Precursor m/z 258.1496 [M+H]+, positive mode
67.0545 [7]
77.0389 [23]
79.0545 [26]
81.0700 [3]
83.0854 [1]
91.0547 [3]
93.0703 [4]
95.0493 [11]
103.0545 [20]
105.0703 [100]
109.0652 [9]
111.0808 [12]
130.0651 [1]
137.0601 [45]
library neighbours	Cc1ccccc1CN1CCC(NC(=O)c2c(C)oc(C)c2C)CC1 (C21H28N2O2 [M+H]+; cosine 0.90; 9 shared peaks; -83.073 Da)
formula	C16H19NO2
precursor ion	C16H20NO2+
fragments	137.0601 C8H9O2+; 105.0703 C8H9+; 79.0545 C6H7+
rdbe	8
smiles	Cc1oc(C)c(C(=O)NCCc2ccccc2)c1C
instrument	Bruker timsTOF Pro 2
collision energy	40 eV
ccs	159.0
